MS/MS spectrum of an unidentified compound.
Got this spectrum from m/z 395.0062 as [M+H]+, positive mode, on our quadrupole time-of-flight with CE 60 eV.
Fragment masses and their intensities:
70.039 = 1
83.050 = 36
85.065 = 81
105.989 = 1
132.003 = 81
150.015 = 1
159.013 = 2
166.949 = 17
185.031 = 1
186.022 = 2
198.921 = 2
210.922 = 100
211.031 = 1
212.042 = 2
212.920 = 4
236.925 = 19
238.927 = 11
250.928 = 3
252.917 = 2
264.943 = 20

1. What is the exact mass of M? 393.9987
2. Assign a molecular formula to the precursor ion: C16H16BrN2O3S+
3. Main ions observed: 210.922 C8H4BrS+, 132.003 C8H4S+, 85.065 C5H9O+
4. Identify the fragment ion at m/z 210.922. C8H4BrS+
5. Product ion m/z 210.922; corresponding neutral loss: C8H12N2O3
6. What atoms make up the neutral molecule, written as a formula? C16H15BrN2O3S
7. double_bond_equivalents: 10
8. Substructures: methoxy; benzene ring; thiophene; aryl bromide
9. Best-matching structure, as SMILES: COC(c1nc(-c2ccc3scc(Br)c3c2)no1)C1CCOC1
